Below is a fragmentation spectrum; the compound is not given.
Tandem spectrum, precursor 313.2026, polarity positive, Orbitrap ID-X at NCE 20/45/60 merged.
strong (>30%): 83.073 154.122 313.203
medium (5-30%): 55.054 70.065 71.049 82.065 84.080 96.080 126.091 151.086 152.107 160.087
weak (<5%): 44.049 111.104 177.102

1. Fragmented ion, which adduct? [M+NH4]+
2. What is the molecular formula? C18H21N3O
3. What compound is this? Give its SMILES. CCc1[nH]ccc1C(=O)N1CCN(C2CC2)c2ccccc21
